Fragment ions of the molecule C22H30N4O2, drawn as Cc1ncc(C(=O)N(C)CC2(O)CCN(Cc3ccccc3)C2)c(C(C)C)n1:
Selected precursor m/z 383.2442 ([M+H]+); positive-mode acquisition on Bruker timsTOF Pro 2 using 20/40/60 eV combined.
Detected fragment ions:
+++ (30-100%) | 91.055; 172.113; 383.245
++ (5-30%) | 163.087
+ (0-5%) | 135.092; 145.077; 165.103
